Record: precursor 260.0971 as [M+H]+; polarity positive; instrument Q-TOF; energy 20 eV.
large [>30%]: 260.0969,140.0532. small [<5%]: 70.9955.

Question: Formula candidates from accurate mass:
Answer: C7H16F2N3O3P (+0.3 ppm), C9H20ClFNO2P (-2.3 ppm), C12H13N5S (+2.5 ppm), C10H20Cl2FNO (-3.0 ppm), C11H18ClN3S (-4.5 ppm); 22 CHNOPSFCl formulas within 10 ppm
Question: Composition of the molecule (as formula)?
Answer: C12H13N5S
Question: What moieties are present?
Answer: nitrile; thiazole; pyrimidine
Question: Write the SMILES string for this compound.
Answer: CC(C)c1nc(CNc2ncncc2C#N)cs1
